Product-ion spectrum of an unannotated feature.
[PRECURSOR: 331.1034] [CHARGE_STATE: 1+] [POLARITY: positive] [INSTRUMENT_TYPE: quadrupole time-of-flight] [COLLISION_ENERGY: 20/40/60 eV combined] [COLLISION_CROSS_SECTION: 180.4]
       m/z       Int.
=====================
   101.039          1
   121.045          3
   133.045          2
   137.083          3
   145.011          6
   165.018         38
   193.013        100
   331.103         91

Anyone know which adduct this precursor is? [M+H]+
Formula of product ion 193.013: C10H6FOS+
Composition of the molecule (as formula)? C16H15FN4OS
Structure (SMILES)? Cc1c(C(=O)N2CCn3c(C)nnc3C2)sc2ccc(F)cc12
